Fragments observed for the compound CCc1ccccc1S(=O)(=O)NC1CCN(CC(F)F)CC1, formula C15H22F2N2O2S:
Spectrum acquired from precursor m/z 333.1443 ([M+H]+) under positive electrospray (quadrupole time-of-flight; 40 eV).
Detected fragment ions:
(148.0940, 100) (C7H12F2N+);(146.0784, 2) (C7H10F2N+);(120.0626, 26) (C5H8F2N+);(105.0702, 3) (C8H9+);(94.0468, 10) (C3H6F2N+);(92.0313, 9) (C3H4F2N+)
Collision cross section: 171.2
